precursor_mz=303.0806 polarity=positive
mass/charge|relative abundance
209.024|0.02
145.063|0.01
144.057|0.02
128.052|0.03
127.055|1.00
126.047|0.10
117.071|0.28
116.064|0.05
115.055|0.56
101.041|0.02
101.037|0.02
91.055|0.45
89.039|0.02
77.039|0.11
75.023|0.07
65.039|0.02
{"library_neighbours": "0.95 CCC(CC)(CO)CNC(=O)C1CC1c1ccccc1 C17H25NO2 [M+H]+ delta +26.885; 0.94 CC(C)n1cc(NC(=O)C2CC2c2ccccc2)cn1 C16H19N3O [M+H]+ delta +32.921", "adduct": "[M+H]+", "neutral_mass": "302.0725", "formula": "C15H14N2O3S", "rdbe": "10", "groups": "carboxylic acid; amide; benzene ring; thiazole", "smiles": "O=C(O)c1csc(CNC(=O)C2CC2c2ccccc2)n1", "instrument": "Bruker timsTOF Pro 2", "collision_energy": "60 eV", "ccs": "173.6"}
